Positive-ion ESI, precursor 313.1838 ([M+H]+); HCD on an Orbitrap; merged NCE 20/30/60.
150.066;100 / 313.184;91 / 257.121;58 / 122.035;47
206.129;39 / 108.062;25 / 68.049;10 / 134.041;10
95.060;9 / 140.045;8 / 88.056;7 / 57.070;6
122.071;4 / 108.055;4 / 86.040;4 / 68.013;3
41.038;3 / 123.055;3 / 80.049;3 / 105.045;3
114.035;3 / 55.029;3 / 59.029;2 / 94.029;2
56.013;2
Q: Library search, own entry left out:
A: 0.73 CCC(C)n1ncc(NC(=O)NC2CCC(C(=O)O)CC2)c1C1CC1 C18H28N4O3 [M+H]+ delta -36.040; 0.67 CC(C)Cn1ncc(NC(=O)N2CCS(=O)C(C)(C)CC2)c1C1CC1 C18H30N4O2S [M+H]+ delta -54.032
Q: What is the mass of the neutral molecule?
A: 312.1762
Q: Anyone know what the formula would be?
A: C15H22F2N4O
Q: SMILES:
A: CCC(C)n1ncc(NC(=O)N2CCC(F)(F)C2)c1C1CC1
